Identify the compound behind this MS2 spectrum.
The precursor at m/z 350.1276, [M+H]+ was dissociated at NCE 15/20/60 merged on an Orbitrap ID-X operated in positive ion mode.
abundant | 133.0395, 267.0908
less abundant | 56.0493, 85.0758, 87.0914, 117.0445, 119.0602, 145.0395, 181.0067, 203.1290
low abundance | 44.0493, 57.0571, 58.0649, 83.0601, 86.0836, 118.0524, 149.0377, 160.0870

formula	C15H19N5O3S
groups	sulfonamide; urea; pyridine; piperazine
smiles	C=CCNC(=O)N1CCN(S(=O)(=O)c2c[nH]c3ncccc23)CC1
